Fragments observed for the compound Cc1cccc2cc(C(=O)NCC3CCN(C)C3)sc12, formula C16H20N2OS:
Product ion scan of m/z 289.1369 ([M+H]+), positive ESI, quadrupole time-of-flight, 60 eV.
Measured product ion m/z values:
[
1) 68.980   23
2) 77.040   38 C6H5+
3) 103.055   296
4) 115.055   72
5) 121.011   65
6) 147.027   999 C9H7S+
7) 161.043   37
8) 175.022   386 C10H7OS+
]
